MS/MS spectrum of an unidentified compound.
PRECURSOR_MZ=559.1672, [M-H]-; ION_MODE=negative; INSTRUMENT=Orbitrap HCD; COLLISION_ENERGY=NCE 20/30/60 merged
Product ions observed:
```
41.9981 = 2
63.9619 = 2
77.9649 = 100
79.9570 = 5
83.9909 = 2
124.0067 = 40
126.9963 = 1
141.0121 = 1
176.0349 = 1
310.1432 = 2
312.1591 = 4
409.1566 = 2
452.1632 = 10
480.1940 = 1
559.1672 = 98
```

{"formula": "C26H32N4O6S2", "groups": "amide, methoxy, sulfonamide, benzene ring, thiazole", "smiles": "O(C)c1cc(C(=O)N(CCCc2ccccc2)Cc2nc(C(=O)NS(=O)(=O)NCC)cs2)cc(OC)c1C"}
